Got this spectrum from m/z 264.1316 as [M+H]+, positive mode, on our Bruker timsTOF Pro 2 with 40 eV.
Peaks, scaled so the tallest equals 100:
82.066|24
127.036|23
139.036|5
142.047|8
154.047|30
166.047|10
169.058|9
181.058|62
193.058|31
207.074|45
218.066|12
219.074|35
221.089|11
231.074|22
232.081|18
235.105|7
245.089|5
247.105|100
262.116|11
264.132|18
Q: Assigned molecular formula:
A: C14H15F2N3
Q: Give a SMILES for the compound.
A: Fc1ccc(-c2cnc(C3CCNCC3)[nH]2)cc1F
